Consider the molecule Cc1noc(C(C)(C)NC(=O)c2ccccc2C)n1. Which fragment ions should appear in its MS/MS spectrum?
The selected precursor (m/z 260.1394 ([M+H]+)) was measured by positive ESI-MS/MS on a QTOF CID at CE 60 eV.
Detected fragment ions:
s (>30%)	91.054 [C7H7+]
m (5-30%)	65.039	119.049 [C8H7O+]
CCS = 157.9
